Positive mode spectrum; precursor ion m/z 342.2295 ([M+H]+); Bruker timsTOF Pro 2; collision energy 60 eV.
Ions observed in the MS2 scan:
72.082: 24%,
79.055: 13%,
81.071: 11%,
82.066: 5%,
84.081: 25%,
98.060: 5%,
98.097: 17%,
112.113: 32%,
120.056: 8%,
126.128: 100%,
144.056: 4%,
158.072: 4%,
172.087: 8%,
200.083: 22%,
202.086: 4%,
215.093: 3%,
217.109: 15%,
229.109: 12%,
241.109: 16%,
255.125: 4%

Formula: C19H27N5O
Smiles: C(C)N1CCCCC1CNc1ccc(-c2nc(CC)cc(=O)[nH]2)cn1
